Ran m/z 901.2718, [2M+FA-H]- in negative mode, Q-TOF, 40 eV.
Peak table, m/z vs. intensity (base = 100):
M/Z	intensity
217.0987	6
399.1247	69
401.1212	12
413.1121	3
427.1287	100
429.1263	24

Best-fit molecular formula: C20H21ClN6O3. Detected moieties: amide, methoxy, benzene ring, aryl chloride. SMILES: COc1cc(-n2cnnn2)c(Cl)cc1C(=O)NCc1ccc(NC(=O)C(C)C)cc1. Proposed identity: 5-chloro-2-methoxy-N-{[4-(2-methylpropanamido)phenyl]methyl}-4-(1H-1,2,3,4-tetrazol-1-yl)benzamide.
